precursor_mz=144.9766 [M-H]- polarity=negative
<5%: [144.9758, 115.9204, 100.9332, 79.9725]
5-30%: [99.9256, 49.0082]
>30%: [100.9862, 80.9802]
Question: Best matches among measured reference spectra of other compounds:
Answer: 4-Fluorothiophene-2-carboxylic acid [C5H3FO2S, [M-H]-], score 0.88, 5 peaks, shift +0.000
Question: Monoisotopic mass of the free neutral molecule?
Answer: 145.9838
Question: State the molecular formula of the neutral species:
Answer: C5H3FO2S
Question: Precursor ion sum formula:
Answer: C5H2FO2S-
Question: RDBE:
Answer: 4
Question: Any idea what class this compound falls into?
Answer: Thiophene carboxylic acids and derivatives
Question: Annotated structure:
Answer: O=C(O)c1ccc(F)s1
Question: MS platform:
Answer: Orbitrap ID-X, MSn scans merged into one pseudo-MS2
Question: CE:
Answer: NCE 15/20/40/60 merged
